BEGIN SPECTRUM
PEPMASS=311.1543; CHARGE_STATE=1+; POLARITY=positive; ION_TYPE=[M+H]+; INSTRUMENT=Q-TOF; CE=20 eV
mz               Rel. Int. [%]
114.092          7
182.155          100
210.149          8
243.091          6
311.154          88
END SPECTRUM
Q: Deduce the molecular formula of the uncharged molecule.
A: C14H22N4O2S
Q: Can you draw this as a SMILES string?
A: O=C(CN(CC1CCCO1)C1CCCC1)Nc1nncs1
